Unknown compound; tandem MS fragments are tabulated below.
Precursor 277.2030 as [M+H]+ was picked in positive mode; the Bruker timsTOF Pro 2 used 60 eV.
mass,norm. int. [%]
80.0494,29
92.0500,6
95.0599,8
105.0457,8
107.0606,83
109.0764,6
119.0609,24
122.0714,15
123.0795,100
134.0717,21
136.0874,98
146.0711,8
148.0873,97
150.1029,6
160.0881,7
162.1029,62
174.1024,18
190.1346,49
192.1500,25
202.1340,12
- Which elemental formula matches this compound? C15H24N4O
- Give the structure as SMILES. Cc1cc(NC(=O)CN(C)C)cnc1N1CCCCC1
- Compound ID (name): 2-(dimethylamino)-N-[5-methyl-6-(piperidin-1-yl)pyridin-3-yl]acetamide
